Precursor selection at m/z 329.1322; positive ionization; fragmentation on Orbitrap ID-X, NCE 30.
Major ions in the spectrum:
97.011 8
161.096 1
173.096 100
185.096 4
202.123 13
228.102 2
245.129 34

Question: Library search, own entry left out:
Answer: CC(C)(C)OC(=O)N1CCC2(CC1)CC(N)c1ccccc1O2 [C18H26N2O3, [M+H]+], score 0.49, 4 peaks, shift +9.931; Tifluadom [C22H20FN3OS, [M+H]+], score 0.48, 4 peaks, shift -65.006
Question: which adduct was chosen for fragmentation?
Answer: [M+H]+
Question: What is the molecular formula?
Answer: C18H20N2O2S
Question: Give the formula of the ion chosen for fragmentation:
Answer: C18H21N2O2S+
Question: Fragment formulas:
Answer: 245.129 C14H17N2O2+; 202.123 C13H16NO+; 185.096 C13H13O+; 173.096 C12H13O+; 97.011 C5H5S+
Question: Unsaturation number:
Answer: 10
Question: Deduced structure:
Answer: Cc1cc2c(cc1C)C1CC(C)(O2)N(Cc2cccs2)C(=O)N1
